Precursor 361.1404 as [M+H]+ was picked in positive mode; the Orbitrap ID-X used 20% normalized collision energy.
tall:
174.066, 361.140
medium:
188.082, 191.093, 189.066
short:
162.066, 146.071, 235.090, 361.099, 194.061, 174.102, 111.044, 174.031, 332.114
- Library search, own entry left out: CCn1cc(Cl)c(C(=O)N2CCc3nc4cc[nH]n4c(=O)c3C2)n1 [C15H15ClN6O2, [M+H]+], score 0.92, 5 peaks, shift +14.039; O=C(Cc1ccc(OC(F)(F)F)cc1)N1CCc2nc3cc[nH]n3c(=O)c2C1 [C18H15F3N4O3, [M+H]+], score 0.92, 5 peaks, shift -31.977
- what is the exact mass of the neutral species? 360.1335
- Elemental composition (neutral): C19H16N6O2
- For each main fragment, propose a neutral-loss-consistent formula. 191.093 C9H11N4O+; 188.082 C10H10N3O+; 174.066 C9H8N3O+; 162.066 C8H8N3O+
- Determine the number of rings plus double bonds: 15
- Functional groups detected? amide; benzene ring; pyrazole; pyrimidine
- Structure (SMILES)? O=C(c1cc(-c2ccccc2)n[nH]1)N1CCc2nc3cc[nH]n3c(=O)c2C1
